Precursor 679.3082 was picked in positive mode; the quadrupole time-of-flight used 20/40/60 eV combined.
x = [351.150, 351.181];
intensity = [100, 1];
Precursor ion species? [2M+Na]+
MONOISOTOPIC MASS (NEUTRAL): 328.1598
So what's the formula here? C16H22F2N2O3
Which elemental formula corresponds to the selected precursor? C32H44F4N4NaO6+
